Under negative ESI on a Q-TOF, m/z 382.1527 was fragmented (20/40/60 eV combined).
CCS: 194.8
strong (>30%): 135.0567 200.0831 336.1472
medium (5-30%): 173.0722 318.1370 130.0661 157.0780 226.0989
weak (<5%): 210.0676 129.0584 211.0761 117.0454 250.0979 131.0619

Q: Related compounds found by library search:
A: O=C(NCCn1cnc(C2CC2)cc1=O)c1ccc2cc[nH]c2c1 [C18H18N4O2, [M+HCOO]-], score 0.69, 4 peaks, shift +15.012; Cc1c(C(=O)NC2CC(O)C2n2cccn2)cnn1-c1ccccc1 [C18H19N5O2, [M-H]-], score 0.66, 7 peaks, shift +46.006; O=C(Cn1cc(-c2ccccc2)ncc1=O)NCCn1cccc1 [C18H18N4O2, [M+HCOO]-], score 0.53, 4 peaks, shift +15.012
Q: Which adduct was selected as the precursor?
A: [M+HCOO]-
Q: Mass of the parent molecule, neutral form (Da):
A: 337.1539
Q: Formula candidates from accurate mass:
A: C18H19N5O2 (+1.8 ppm), C14H27NO6S (-4.2 ppm), C15H23N5O2S (-8.2 ppm), C15H29ClNO3P (-8.5 ppm); 38 CHNOPSFCl formulas within 10 ppm
Q: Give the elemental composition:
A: C18H19N5O2
Q: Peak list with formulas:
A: 336.1472 C18H18N5O2-, 318.1370 C18H16N5O-, 226.0989 C13H12N3O-, 210.0676 C12H8N3O-, 200.0831 C11H10N3O-, 173.0722 C10H9N2O-, 157.0780 C10H9N2-, 135.0567 C7H7N2O-
Q: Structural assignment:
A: Cc1ccccc1-n1cc(C(=O)NC2CC(O)C2n2cccn2)cn1
